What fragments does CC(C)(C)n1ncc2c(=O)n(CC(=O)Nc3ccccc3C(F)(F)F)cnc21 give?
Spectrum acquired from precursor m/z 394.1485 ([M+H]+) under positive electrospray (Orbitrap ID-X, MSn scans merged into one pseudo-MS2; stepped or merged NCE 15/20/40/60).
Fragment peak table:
394.1486 (3, C18H19F3N5O2+), 338.0859 (29, C14H11F3N5O2+), 278.0674 (5), 233.1034 (52, C11H13N4O2+), 177.0407 (33, C7H5N4O2+), 167.0563 (30), 154.0461 (2, C8H6F2N+), 149.0456 (100, C6H5N4O+), 137.0457 (13, C5H5N4O+), 122.0348 (5), 120.0191 (42, C5H2N3O+), 119.0351 (24, C5H3N4+), 65.0133 (6), 64.0181 (18)
